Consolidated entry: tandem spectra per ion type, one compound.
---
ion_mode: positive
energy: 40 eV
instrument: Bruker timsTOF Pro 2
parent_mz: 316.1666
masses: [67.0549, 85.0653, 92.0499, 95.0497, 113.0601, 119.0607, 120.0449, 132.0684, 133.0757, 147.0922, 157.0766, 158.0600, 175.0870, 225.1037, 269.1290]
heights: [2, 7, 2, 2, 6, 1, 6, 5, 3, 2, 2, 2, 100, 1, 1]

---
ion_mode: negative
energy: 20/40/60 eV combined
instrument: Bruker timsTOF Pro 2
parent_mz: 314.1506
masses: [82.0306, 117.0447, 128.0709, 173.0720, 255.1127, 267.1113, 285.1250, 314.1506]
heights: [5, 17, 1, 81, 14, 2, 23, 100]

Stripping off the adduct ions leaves 315.1593 from 316.1666 as [M+H]+; 315.1579 from 314.1506 as [M-H]-.
{"formula": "C17H21N3O3", "fragments": "from the [M+H]+ precursor, 175.0870 C10H11N2O+; 132.0684 C8H8N2+; 120.0449 C7H6NO+; 113.0601 C6H9O2+; 85.0653 C5H9O+", "smiles": "Cc1cnc(-c2cccc(NC(=O)C3(CN)CCCOC3)c2)o1", "name": "3-(aminomethyl)-N-[3-(5-methyl-1,3-oxazol-2-yl)phenyl]oxane-3-carboxamide"}
